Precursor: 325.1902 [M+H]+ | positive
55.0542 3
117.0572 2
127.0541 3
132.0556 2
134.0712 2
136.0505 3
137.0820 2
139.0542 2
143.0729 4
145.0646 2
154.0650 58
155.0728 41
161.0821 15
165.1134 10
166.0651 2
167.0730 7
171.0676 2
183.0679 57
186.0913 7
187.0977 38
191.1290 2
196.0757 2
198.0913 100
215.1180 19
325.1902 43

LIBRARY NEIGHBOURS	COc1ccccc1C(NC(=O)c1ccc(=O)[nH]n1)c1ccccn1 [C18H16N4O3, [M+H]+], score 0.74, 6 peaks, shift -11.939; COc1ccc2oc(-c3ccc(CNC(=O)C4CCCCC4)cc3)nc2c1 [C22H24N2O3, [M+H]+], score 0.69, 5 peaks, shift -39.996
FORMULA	C20H24N2O2
PRECURSOR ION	C20H25N2O2+
FRAGMENTS	215.1180 C13H15N2O+, 198.0913 C13H12NO+, 186.0913 C12H12NO+, 183.0679 C12H9NO+, 167.0730 C12H9N+, 155.0728 C11H9N+, 154.0650 C11H8N+, 143.0729 C10H9N+
SMILES	COc1ccc(-c2ncccc2CNC(=O)CC2CCCC2)cc1
NAME	2-CYCLOPENTYL-N-{[2-(4-METHOXYPHENYL)PYRIDIN-3-YL]METHYL}ACETAMIDE
INSTRUMENT	Orbitrap ID-X, MSn scans merged into one pseudo-MS2
COLLISION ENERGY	merged NCE 20/40/45/60
